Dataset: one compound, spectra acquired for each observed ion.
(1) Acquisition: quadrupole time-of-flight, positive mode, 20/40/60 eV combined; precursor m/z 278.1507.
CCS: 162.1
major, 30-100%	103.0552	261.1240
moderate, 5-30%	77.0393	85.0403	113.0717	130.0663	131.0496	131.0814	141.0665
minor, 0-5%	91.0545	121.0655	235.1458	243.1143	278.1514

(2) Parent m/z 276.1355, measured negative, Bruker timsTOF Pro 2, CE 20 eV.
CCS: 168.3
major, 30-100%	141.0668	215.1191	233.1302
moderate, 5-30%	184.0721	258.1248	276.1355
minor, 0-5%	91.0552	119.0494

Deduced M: 277.1434 from 278.1507 as [M+H]+; 277.1428 from 276.1355 as [M-H]-.
formula	C14H19N3O3
fragments	from the [M-H]- precursor, 258.1248 C14H16N3O2-, 233.1302 C13H17N2O2-, 215.1191 C13H15N2O-, 184.0721 C7H10N3O3-, 141.0668 C6H9N2O2-
smiles	NC(=O)N1CCC(NC(=O)C(O)Cc2ccccc2)C1
